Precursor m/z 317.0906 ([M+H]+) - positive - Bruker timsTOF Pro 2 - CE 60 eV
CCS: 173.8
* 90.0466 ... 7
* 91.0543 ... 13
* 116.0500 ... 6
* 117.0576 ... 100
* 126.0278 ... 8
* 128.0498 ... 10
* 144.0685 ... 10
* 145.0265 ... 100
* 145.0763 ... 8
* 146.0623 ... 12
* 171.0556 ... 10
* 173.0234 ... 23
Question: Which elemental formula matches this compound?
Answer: C17H11F3N2O
Question: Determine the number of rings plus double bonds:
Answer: 12
Question: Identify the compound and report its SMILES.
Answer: O=C(Nc1cnc2ccccc2c1)c1cccc(C(F)(F)F)c1
